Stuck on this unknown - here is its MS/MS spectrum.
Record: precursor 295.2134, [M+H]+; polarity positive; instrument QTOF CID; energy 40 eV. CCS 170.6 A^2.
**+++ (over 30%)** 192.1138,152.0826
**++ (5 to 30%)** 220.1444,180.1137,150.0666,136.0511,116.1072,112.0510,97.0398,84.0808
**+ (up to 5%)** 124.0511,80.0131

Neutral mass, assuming [M+H]+: 295.2134 - 1.0073 = 294.2061 Da.
How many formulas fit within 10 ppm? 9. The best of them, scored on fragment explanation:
C15H26N4O2 +1.9 ppm, 100%
C13H31N2O3P -3.8 ppm, 94%
C10H27ClN8 +4.8 ppm, 94%
Consensus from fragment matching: C15H26N4O2 (+1.9 ppm error, RDBE 5).
Product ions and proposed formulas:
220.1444 C12H18N3O+, loss of C3H9NO
192.1138 C10H14N3O+, loss of C5H13NO
180.1137 C9H14N3O+, loss of C6H13NO
152.0826 C7H10N3O+, loss of C8H17NO
150.0666 C7H8N3O+, loss of C8H19NO
136.0511 C6H6N3O+, loss of C9H21NO
116.1072 C6H14NO+, loss of C9H13N3O
97.0398 C4H5N2O+, loss of C11H22N2O
84.0808 C5H10N+, loss of C10H17N3O2
Verdict: 3-ethoxy-6-[4-(2-methoxyethyl)-3,5-dimethylpiperazin-1-yl]pyridazine, formula C15H26N4O2, SMILES N1(CCOC)C(C)CN(c2ccc(OCC)nn2)CC1C.
